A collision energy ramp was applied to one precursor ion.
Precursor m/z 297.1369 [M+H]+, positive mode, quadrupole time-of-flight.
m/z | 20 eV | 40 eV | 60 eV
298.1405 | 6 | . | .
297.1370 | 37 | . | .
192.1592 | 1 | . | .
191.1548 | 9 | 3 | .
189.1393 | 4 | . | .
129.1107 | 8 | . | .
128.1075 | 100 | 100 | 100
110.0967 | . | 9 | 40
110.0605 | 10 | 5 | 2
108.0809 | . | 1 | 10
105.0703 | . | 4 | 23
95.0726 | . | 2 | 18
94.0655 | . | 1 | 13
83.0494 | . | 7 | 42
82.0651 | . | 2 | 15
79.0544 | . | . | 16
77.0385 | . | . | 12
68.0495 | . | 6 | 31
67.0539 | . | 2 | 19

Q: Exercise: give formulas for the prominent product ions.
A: 128.1075 C7H14NO+, 110.0967 C7H12N+, 108.0809 C7H10N+, 105.0703 C8H9+, 95.0726 C6H9N+, 94.0655 C6H8N+, 83.0494 C5H7O+, 82.0651 C5H8N+
Q: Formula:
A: C15H21ClN2O2
Q: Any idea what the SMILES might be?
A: O=C(CCN1CCC(CO)CC1)Nc1ccc(Cl)cc1
